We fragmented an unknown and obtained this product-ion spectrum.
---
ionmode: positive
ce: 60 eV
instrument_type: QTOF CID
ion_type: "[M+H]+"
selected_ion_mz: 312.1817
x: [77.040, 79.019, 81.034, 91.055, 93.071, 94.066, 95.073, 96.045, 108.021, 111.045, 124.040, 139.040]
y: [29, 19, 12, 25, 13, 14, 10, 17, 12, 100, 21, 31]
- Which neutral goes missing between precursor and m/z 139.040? C9H19NO2
- Neutral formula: C16H25NO5
- What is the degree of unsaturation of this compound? 5
- Substructures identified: amide, alcohol, methoxy, furan
- Structure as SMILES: CCOC1CC(CO)(NC(=O)c2ccc(COC)o2)C1(C)C
